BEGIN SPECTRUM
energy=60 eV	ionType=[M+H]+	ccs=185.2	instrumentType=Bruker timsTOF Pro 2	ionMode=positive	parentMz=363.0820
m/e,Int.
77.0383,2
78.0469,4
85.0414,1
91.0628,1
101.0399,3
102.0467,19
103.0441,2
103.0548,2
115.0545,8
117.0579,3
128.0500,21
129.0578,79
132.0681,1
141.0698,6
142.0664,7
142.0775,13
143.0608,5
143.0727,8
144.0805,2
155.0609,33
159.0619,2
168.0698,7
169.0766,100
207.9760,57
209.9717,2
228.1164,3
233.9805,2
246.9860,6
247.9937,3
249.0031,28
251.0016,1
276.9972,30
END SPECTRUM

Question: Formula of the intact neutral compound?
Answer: C16H19BrN4O
Question: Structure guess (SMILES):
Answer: Cc1nn(-c2ccc(C(=O)N3CCC(N)C3)cc2)c(C)c1Br
